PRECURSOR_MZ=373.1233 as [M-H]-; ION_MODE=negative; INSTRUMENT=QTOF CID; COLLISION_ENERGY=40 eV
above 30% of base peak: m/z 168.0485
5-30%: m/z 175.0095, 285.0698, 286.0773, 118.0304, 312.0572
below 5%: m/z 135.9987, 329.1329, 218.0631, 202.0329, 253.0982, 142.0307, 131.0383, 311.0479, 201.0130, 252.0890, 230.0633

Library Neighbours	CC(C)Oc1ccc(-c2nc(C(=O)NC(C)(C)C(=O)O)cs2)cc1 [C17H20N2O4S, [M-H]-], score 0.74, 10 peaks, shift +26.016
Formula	C19H22N2O4S
Fragments	286.0773 C15H14N2O2S-, 285.0698 C15H13N2O2S-, 175.0095 C9H5NOS-
Groups	carboxylic acid; amide; benzene ring; piperidine; thiazole
Smiles	CC(C)Oc1ccc(-c2nc(C(=O)N3CCCCC3C(=O)O)cs2)cc1
